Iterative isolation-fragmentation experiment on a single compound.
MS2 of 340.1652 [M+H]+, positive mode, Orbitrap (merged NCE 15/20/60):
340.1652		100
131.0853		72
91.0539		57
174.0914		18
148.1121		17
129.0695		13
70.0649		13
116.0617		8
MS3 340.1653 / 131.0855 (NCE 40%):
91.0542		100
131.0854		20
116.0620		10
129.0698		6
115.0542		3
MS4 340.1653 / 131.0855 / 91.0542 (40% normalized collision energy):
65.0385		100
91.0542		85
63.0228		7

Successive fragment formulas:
C19H22N3O3+, minus C9H11N3O3 gives C10H11+, minus C3H4 gives C7H7+
Formula	C19H21N3O3
Smiles	NC(=O)COc1ccc(NC(=O)N2CCCC2c2ccccc2)cc1
